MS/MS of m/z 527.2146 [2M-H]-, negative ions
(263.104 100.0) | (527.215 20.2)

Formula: C13H16N2O4
Fragments: 263.104 C13H15N2O4-
Instrument: Bruker timsTOF Pro 2
Collision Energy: 20 eV
Ccs: 220.1
